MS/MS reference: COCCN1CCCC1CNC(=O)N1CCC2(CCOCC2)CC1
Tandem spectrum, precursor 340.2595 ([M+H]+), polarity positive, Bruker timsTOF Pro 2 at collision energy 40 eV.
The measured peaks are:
[88.0766,3] = C4H10NO+ / [110.0969,3] = C7H12N+ / [127.0873,15] = C6H11N2O+ / [142.1234,12] = C8H16NO+ / [153.1030,51] = C8H13N2O+ / [156.1388,4] = C9H18NO+ / [182.1182,4] = C10H16NO2+ / [185.1294,100] = C9H17N2O2+.
